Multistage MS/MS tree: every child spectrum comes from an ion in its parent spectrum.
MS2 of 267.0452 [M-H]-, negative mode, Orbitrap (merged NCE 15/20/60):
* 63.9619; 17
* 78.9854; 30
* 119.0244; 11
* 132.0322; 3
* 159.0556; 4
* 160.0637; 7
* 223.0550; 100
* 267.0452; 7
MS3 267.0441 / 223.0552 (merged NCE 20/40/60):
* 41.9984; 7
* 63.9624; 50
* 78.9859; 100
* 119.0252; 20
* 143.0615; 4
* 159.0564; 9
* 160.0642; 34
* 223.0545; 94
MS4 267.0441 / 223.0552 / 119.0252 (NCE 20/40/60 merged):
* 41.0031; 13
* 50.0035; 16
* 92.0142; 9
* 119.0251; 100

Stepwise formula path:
C11H11N2O4S-, minus CO2 gives C10H11N2O2S-
1. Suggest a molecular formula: C11H12N2O4S
2. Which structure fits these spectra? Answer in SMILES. CS(=O)(=O)c1ncc(C#CCCCC(=O)O)cn1
